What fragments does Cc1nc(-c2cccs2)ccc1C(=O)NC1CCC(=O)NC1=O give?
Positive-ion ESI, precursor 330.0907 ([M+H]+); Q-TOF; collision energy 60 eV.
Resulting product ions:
peak_list = [
    (202.0331, 19.1, "C11H8NOS+"),
    (201.0485, 2.5, "C11H9N2S+"),
    (176.0344, 4.4),
    (174.0381, 93.2, "C10H8NS+"),
    (173.0303, 37.2, "C10H7NS+"),
    (159.0147, 6.4, "C9H5NS+"),
    (149.0230, 5.6),
    (147.0273, 100.0),
    (141.0577, 12.2),
    (140.0505, 19.3),
    (134.0189, 4.1),
    (133.0113, 7.1),
    (130.0660, 17.8),
    (121.0109, 5.0),
    (115.0549, 2.4),
    (103.0550, 6.8)
]
Collision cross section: 181.5
